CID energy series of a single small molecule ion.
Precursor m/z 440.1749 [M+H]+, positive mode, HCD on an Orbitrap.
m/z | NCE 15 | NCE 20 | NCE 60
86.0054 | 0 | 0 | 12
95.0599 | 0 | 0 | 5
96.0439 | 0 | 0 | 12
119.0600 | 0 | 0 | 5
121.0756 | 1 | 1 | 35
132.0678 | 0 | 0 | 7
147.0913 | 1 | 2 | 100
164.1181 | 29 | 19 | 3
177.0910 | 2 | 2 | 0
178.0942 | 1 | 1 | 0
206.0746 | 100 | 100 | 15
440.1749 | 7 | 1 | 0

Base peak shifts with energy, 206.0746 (C10H12N3S+) first, then 147.0913 (C9H11N2+) at the top of the ramp.
FORMULA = C22H25N5O3S
SMILES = C(=S)(Nc1c(C(=O)OCC)[nH]c2ccc(OC)cc12)N1CCN(c2ccccn2)CC1
NAME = ETHYL 5-METHOXY-3-{[4-(PYRIDIN-2-YL)PIPERAZINE-1-CARBOTHIOYL]AMINO}-1H-INDOLE-2-CARBOXYLATE
